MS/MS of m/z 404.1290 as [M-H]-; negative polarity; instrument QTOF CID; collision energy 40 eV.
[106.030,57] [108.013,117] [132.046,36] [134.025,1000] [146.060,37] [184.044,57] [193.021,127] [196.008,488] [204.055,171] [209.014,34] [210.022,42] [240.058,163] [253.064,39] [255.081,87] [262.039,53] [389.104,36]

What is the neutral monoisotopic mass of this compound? 405.1358. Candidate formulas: C19H23N3O5S (+1.1 ppm), C11H24FN5O8S (+8.2 ppm), C13H21FN7O5P (+9.1 ppm); 144 CHNOPSFCl formulas within 10 ppm. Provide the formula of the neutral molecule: C19H23N3O5S. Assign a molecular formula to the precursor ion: C19H22N3O5S-. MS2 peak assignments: 255.081 C11H15N2O3S-; 196.008 C8H6NO3S-; 193.021 C9H7NO2S-; 134.025 C7H4NO2-; 108.013 C2H6NO2S-. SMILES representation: CN(CC(=O)Nc1ccc(OC)cc1)C(=O)c1cccc(S(=O)(=O)N(C)C)c1.
